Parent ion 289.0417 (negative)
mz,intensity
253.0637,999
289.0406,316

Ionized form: [M+Cl]-. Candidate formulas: C11H14N2O3S (-0.8 ppm), C9H16FO5P (+1.4 ppm), C14H10F4 (+1.7 ppm), C11H11F5O (-2.8 ppm), C8H12F2N2O5 (+3.4 ppm); 12 CHNOPSFCl formulas within 5 ppm. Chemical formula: C11H14N2O3S. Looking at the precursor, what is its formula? C11H14ClN2O3S-. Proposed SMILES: Cc1ccc(S(=O)(=O)NC2CC2)cc1C(N)=O. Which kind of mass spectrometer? Orbitrap ID-X. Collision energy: NCE 15.
